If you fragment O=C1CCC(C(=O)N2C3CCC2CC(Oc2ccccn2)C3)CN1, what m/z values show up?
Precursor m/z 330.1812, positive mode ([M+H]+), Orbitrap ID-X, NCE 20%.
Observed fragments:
```text
- 96.0444 | 26
- 110.0965 | 22
- 138.0915 | 3
- 143.0817 | 9
- 235.1443 | 100
- 330.1815 | 15
```
